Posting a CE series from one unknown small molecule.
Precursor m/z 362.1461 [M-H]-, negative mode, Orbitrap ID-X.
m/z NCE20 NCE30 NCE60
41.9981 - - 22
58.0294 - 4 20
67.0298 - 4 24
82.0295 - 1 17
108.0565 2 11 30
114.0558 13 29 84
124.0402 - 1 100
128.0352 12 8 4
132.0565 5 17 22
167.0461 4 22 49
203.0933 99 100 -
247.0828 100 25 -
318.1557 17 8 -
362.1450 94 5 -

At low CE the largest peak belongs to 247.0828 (C11H11N4O3-); by high CE, 124.0402 (C6H6NO2-) is largest.
1. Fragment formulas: 318.1557 C15H20N5O3-, 247.0828 C11H11N4O3-, 203.0933 C10H11N4O-, 167.0461 C7H7N2O3-, 132.0565 C7H6N3-, 128.0352 C5H6NO3-, 124.0402 C6H6NO2-, 114.0558 C5H8NO2-
2. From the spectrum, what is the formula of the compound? C16H21N5O5
3. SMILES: O=C1CCC(C(=O)NC(Cc2cnc[nH]2)C(=O)N2CCCC2C(=O)O)N1
4. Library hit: Pglu-his-pro
